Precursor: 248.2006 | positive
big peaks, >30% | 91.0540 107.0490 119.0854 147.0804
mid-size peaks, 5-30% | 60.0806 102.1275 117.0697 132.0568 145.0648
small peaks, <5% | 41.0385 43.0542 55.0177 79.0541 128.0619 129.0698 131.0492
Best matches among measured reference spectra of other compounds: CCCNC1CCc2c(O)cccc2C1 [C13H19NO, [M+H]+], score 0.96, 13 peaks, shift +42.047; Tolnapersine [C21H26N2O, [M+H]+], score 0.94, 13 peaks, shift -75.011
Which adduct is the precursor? [M+H]+
Assigned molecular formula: C16H25NO
What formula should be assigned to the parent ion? C16H26NO+
Give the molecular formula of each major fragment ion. 147.0804 C10H11O+; 107.0490 C7H7O+; 91.0540 C7H7+
Which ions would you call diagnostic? 91.0540 = benzyl/tropylium
Give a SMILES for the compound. CCCN(CCC)C1CCc2cccc(O)c2C1
Identify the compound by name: 8-OH-Dpat
Which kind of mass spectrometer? Orbitrap ID-X
Energy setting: 60% (normalized)
